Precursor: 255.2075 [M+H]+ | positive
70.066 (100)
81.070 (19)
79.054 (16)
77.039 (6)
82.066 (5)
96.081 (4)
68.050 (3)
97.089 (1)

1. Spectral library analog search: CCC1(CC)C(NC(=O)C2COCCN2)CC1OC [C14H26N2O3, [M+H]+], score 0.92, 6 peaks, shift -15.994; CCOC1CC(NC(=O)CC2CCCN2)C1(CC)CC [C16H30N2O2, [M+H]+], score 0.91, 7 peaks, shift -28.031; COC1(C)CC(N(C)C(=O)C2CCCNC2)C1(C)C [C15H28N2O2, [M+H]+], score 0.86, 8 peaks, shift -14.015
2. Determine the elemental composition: C14H26N2O2
3. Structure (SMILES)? CCOC1CC(N(C)C(=O)C2CCCN2)C1(C)C
4. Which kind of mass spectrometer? Bruker timsTOF Pro 2
5. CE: 60 eV
6. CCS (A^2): 164.7
